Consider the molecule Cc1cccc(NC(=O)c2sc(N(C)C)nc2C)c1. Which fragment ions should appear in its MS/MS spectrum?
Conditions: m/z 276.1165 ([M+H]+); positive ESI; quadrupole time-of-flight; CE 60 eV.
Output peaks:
mz,intensity
70.9950,67
86.0058,107
88.0217,410
91.0548,78
99.0142,221
100.0221,999
127.0332,202
128.0409,182
CCS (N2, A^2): 166.8
